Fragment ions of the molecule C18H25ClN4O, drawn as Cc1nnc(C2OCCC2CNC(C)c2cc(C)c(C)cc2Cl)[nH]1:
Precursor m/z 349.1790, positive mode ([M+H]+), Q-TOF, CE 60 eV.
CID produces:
91.055;100.0[C7H7+] 116.062;94.1[C9H8+] 131.086;78.8[C10H11+] 115.055;49.1[C9H7+] 167.063;38.1[C10H12Cl+] 136.087;28.7[C7H10N3+] 129.070;27.5[C10H9+] 128.062;8.7[C10H8+] 165.047;8.4[C10H10Cl+] 103.055;7.6[C8H7+] 166.098;7.1[C8H12N3O+] 139.031;6.8[C8H8Cl+] 105.070;6.7[C8H9+] 78.034;5.8[C5H4N+] 95.061;4.9 112.051;3.8[C4H6N3O+]
Ion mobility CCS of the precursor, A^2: 183.7
